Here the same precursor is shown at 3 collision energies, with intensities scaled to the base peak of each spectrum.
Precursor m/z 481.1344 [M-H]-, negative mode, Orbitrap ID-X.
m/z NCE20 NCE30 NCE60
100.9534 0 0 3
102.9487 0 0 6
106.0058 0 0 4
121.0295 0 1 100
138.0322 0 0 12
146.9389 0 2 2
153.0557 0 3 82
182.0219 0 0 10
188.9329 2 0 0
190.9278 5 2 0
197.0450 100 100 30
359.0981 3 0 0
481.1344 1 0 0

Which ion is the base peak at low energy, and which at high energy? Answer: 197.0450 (C9H9O5-) and 121.0295 (C7H5O2-), respectively.
formula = C22H26O12
smiles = COc1cc(C(=O)OCc2ccc(OC3OC(CO)C(O)C(O)C3O)c(O)c2)cc(OC)c1O
